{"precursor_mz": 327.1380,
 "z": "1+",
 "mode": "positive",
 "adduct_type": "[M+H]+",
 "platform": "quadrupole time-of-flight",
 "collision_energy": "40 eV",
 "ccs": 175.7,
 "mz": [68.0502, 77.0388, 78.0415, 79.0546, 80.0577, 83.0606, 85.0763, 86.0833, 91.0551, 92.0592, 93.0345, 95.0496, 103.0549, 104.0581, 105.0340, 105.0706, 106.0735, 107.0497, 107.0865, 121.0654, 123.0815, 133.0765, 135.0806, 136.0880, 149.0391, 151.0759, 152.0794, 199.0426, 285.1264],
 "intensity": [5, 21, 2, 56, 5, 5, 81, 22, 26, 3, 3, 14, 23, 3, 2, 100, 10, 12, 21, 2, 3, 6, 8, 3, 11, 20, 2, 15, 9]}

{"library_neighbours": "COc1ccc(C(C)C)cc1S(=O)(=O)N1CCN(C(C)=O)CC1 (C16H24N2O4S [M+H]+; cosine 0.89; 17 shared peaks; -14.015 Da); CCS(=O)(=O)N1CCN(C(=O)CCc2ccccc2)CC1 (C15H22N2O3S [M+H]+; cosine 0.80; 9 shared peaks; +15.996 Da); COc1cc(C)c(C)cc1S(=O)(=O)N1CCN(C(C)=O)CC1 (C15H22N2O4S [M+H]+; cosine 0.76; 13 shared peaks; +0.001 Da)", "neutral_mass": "326.1300", "formula": "C15H22N2O4S", "precursor_ion": "C15H23N2O4S+", "fragments": "105.0706 C8H9+; 85.0763 C4H9N2+; 79.0546 C6H7+", "diagnostic_ions": "107.0497 = hydroxybenzyl, 91.0551 = benzyl/tropylium, 77.0388 = phenyl", "groups": "amide; methoxy; sulfonamide; benzene ring; piperazine", "smiles": "CCc1ccc(OC)c(S(=O)(=O)N2CCN(C(C)=O)CC2)c1"}
